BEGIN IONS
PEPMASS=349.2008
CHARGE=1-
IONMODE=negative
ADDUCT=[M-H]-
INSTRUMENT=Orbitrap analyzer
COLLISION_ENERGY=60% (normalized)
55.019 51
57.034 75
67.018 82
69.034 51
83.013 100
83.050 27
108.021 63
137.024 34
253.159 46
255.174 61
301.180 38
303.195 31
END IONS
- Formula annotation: C20H30O5
- To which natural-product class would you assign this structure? Terpenoids / Diterpenoids
- Any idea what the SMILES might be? C=C1CCC2C(C)(CO)C(O)CCC2(C)C1CC(O)C1=CCOC1=O
